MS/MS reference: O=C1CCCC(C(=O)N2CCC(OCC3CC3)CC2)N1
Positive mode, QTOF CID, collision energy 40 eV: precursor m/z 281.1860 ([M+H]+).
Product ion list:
# +++ above 30% of base peak
98.0607 [C5H8NO+]
# ++ 5-30%
102.0919 [C5H12NO+],84.0816 [C5H10N+],70.0660 [C4H8N+]
Ion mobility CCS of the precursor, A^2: 173.2
